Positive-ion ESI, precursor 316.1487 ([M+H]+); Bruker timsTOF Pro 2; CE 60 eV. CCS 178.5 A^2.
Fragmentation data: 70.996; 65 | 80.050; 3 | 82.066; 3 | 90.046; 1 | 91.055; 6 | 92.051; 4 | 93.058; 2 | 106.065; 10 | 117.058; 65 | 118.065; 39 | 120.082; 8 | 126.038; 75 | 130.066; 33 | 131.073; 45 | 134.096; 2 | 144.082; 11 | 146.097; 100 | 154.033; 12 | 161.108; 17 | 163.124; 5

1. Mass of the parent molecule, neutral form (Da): 315.1405
2. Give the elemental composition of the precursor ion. C17H22N3OS+
3. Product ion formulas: 146.097 C10H12N+; 131.073 C9H9N+; 126.038 C6H8NS+; 118.065 C8H8N+; 117.058 C8H7N+
4. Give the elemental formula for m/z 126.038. C6H8NS+
5. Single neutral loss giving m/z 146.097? C7H10N2OS
6. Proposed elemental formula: C17H21N3OS
7. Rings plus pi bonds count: 9
8. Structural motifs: amide; pyridine; piperidine; thiazole
9. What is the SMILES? CCc1nc(CC(=O)N2CCC(c3ccccn3)CC2)cs1
